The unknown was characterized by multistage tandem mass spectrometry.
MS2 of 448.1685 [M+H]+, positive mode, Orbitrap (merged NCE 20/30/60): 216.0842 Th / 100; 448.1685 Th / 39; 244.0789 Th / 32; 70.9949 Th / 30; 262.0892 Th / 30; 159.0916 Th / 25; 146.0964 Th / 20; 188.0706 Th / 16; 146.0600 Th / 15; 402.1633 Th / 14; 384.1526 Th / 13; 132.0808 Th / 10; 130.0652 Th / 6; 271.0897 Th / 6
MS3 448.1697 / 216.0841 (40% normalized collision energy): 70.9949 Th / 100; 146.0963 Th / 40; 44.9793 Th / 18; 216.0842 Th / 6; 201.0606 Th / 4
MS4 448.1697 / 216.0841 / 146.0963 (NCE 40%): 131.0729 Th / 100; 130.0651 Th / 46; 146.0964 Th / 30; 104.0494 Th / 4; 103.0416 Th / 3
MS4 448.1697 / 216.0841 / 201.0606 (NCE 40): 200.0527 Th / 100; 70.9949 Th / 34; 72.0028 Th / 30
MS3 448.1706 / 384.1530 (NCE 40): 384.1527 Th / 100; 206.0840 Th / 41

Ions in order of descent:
C25H26N3O3S+, minus C12H12N2O3 gives C13H14NS+, minus C3H2S gives C10H12N+
C25H26N3O3S+, minus C12H12N2O3 gives C13H14NS+, minus CH3 gives C12H11NS+
C25H26N3O3S+, minus CH4O3 gives C24H22N3S+
{"formula": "C25H25N3O3S", "class": "Organic acids and derivatives / Carboxylic acids and derivatives", "smiles": "CC(C)c1ccc(-c2nc(CC(=O)NC(Cc3c[nH]c4ccccc34)C(=O)O)cs2)cc1"}
